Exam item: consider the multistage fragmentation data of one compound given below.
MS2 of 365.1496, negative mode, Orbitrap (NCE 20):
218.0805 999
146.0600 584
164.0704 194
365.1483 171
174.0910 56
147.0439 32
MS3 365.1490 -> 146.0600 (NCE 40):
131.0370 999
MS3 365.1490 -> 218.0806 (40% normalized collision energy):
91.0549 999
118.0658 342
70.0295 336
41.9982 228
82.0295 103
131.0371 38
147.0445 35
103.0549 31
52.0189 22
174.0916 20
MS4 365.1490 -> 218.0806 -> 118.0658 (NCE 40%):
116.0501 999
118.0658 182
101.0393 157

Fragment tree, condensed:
C21H21N2O4- -(C9H9NO)-> C12H12NO3- -(C4H4O3)-> C8H8N-
Adduct	[M-H]-
Formula	C21H22N2O4
Smiles	COc1cccc2ccn(CCC(=O)NC(Cc3ccccc3)C(=O)O)c12
Name	EiM08-13459
